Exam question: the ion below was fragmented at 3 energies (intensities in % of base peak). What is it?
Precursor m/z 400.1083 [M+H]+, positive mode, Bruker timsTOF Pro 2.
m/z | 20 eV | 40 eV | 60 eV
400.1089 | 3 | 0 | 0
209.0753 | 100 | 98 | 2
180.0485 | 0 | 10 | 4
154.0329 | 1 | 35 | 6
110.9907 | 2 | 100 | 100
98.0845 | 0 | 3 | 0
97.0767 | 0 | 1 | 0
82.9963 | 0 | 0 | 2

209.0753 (C10H13N2OS+) rules the low-energy spectrum, and 110.9907 (C5H3OS+) rules the high-energy one.
1. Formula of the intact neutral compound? C18H17N5O4S
2. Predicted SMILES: c1cc(-c2nnc(CN3CCN(C(=O)c4cccs4)CC3)o2)ccc1[N+](=O)[O-]
